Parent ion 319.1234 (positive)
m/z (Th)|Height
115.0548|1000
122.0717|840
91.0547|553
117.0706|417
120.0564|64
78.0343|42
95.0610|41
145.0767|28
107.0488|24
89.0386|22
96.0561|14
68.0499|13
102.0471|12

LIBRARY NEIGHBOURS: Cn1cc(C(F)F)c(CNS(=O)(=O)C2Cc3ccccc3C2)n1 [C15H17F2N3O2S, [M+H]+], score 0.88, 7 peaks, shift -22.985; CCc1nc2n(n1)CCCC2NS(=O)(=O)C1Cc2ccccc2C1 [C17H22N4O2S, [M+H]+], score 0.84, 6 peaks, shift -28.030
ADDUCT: [M+H]+
NEUTRAL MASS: 318.1150
FORMULA: C15H18N4O2S
RDBE: 9
GROUPS: sulfonamide; benzene ring
SMILES: O=S(=O)(NC1CCCn2ncnc21)c1ccc2c(c1)CCC2
INSTRUMENT: Bruker timsTOF Pro 2
COLLISION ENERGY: 60 eV
